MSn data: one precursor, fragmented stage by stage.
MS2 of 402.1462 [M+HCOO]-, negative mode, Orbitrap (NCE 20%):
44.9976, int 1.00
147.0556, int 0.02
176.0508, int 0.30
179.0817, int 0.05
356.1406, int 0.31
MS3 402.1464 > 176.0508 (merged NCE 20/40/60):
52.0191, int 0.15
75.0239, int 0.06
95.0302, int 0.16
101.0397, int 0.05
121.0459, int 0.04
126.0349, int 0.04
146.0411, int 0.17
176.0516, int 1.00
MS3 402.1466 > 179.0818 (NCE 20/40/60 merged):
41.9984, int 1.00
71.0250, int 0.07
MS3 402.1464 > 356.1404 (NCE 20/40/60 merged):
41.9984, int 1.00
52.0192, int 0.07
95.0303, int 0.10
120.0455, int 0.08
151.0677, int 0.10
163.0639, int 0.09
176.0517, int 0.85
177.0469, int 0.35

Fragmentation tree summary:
C20H21FN3O5- -(C11H10FNO3)-> C9H11N2O2-
C20H21FN3O5- -(CH2O2)-> C19H19FN3O3-
Formula: C19H20FN3O3
Smiles: COc1ccccc1CNC(=O)NC1CC(=O)N(c2cccc(F)c2)C1
